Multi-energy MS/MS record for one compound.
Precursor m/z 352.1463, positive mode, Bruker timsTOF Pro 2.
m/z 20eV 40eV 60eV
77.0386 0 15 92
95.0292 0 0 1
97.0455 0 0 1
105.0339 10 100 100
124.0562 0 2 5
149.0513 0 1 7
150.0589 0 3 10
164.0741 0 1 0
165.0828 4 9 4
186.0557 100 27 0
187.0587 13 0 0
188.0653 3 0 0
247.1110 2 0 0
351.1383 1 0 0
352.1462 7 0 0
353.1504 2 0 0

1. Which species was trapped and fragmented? [M+H]+
2. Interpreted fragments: 186.0557 C11H8NO2+, 77.0386 C6H5+
3. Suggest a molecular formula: C20H18FN3O2
4. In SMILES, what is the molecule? Cc1noc(-c2ccccc2)c1C(=O)N1CCN(C)c2ccc(F)cc21
